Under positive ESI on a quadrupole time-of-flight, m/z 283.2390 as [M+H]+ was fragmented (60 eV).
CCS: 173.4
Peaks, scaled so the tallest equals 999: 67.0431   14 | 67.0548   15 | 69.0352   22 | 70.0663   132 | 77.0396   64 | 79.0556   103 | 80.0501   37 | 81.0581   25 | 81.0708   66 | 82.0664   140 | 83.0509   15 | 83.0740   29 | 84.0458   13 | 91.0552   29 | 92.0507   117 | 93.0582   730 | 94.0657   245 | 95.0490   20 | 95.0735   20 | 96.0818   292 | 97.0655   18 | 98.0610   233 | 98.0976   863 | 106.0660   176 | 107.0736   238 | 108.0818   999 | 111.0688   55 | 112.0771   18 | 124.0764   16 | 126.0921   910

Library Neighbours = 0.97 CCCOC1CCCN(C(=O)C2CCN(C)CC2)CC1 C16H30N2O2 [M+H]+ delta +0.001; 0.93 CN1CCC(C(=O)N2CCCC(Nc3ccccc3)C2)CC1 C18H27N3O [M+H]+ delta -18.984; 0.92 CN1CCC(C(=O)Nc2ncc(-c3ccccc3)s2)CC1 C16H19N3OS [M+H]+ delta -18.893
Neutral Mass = 282.2307
Formula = C16H30N2O2
Smiles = C1CC(C(=O)NCC2CCOC2C(C)(C)C)CCN1C
Name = N-{[(2S,3R)-2-tert-butyloxolan-3-yl]methyl}-1-methylpiperidine-4-carboxamide
